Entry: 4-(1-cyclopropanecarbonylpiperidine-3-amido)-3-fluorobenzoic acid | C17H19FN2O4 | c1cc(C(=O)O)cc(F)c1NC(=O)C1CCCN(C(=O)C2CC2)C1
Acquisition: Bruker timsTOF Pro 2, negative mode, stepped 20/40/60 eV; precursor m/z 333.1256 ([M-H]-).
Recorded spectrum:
above 30% of base peak: 172.076 [C11H10NO-] 269.130 [C16H17N2O2-] 333.125 [C17H18FN2O4-]
5-30%: 118.029 [C7H4NO-] 216.066 [C12H10NO3-] 287.119 [C16H16FN2O2-] 289.135 [C16H18FN2O2-] 313.119 [C17H17N2O4-]
